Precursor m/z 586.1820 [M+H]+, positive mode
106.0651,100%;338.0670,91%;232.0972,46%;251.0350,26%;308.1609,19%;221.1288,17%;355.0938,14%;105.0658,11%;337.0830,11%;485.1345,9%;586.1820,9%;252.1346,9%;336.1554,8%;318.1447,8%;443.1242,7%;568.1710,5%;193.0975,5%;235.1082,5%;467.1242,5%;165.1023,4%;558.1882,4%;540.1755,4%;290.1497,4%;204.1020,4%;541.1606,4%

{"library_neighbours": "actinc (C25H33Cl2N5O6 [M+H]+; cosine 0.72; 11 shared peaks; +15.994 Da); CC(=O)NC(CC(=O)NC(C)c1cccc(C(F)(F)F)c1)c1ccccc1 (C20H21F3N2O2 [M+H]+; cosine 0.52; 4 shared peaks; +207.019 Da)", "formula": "C25H33Cl2N5O7", "class": "Organic acids and derivatives > Peptidomimetics > Hybrid peptides", "name": "Astin A", "smiles": "CCC1NC(=O)C2C(Cl)C(Cl)CN2C(=O)C(C(C)O)NC(=O)CC(c2ccccc2)NC(=O)C(CO)NC1=O", "instrument": "Orbitrap ID-X", "collision_energy": "NCE 20%"}
